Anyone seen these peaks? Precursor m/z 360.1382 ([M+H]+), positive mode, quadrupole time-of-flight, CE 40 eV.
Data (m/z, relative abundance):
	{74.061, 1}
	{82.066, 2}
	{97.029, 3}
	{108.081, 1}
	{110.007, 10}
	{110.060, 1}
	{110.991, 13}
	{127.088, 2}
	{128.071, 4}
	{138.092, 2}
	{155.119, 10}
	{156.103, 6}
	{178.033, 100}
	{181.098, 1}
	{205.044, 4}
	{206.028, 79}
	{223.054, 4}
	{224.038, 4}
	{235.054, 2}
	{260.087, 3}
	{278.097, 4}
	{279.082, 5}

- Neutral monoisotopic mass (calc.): 359.1304
- Determine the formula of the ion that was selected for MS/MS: C18H22N3O3S+
- What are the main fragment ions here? 206.028 C10H8NO2S+; 178.033 C9H8NOS+; 155.119 C8H15N2O+
- The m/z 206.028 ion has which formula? C10H8NO2S+
- Neutral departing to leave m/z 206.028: C8H14N2O
- Determine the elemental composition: C18H21N3O3S
- Unsaturation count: 10
- Can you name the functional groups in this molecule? amide; thiophene
- What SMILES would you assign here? O=C(NC1CN(C(=O)Cc2nc(-c3ccsc3)oc2C)C1)C1CCC1
- Title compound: N-(1-{2-[5-methyl-2-(thiophen-3-yl)-1,3-oxazol-4-yl]acetyl}azetidin-3-yl)cyclobutanecarboxamide
